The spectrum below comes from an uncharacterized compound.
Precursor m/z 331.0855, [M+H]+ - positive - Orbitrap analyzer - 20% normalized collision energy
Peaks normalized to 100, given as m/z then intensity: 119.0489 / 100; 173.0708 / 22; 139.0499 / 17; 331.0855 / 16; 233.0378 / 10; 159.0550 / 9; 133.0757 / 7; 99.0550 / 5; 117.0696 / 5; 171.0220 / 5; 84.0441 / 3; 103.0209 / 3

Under [M+H]+, neutral M equals 331.0855 - 1.0073 = 330.0782 Da.
Note: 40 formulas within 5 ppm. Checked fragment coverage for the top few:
C15H14N4O3S -1.3 ppm, 100%
C9H15N8O2PS +1.8 ppm, 100%
C12H12F2N4O5 +2.0 ppm, 91%
C17H15ClN2O3 +3.3 ppm, 91%
C12H15FN4O4S -4.8 ppm, 100%
Parsimony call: C15H14N4O3S (-1.3 ppm, RDBE 11) beats C9H15N8O2PS, which covers the fragments equally but needs more heteroatom kinds.
Given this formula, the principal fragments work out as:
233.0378 C11H9N2O2S+, loss of C4H6N2O
171.0220 C6H7N2O2S+, loss of C9H8N2O
159.0550 C9H7N2O+, loss of C6H8N2O2S
139.0499 C6H7N2O2+, loss of C9H8N2OS
133.0757 C8H9N2+, loss of C7H6N2O3S
99.0550 C4H7N2O+, loss of C11H8N2O2S
84.0441 C4H6NO+, loss of C11H9N3O2S
Pieces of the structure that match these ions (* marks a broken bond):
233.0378 *C(=O)CSc1nnc(-c2ccccc2C)o1
171.0220 *SCC(=O)Nc1cc(C)on1
159.0550 *c1nnc(-c2ccccc2C)o1
139.0499 *CC(=O)Nc1cc(C)on1
Record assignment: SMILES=O=C(CSc1nnc(-c2ccccc2C)o1)Nc1cc(C)on1; formula=C15H14N4O3S
